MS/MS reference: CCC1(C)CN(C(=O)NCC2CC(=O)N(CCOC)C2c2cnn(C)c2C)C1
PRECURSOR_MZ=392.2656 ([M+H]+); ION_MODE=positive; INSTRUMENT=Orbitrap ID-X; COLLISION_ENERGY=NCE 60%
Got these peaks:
55.054(14); 56.049(6); 59.049(100); 82.065(10); 94.065(14); 96.044(21); 96.081(7); 109.076(11); 110.060(31); 112.076(7); 124.075(27); 133.076(7); 135.092(73); 142.086(13); 147.092(41); 149.107(7); 154.086(92); 163.087(12); 175.087(14); 218.129(7)
